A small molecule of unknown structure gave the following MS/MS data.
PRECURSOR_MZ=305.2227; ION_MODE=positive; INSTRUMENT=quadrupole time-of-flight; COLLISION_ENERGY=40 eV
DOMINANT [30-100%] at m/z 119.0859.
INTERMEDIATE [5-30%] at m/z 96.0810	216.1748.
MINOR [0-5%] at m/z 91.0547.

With [M+H]+ as the ion type, we get M = 305.2227 - 1.0073 = 304.2154.
Entry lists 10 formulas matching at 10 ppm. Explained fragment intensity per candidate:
C18H28N2O2 +1.1 ppm, 100%
C11H25FN8O +6.2 ppm, 25%
C14H24N8 +10.0 ppm, 79%
Under C18H28N2O2, m/z 216.1748 reads as C15H22N+; under C14H24N8 it has no valid formula.
Preferred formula C18H28N2O2 -- +1.1 ppm, RDBE 6, strongest fragment support.
Fragment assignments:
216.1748 C15H22N+, loss of C3H7NO2
119.0859 C9H11+, loss of C9H18N2O2
96.0810 C6H10N+, loss of C12H19NO2
91.0547 C7H7+, loss of C11H22N2O2; benzyl/tropylium
Here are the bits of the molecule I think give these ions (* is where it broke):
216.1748 *C1CCCN(Cc2cccc(CC)c2)CC1
119.0859 *Cc1cccc(CC)c1
96.0810 *C1CCCN(*)CC1
Answer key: 2-({1-[(3-ethylphenyl)methyl]azepan-4-yl}(methyl)amino)acetic acid (C18H28N2O2); SMILES CCc1cccc(CN2CCCC(N(C)CC(=O)O)CC2)c1
